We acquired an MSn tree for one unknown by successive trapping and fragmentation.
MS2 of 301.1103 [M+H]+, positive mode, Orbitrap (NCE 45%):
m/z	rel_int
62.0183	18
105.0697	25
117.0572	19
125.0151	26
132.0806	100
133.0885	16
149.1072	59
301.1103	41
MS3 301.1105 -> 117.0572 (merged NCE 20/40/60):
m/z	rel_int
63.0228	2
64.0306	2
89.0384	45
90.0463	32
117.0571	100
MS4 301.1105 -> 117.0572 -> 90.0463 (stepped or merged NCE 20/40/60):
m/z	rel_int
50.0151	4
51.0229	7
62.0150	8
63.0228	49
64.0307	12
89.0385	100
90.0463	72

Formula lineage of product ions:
C17H18ClN2O+ -(C9H11ClNO)-> C8H7N+ -(CHN)-> C7H6+
Q: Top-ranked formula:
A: C17H17ClN2O
Q: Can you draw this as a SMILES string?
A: O=C(Cc1ccc(Cl)cc1)NCc1cncc(C2CC2)c1
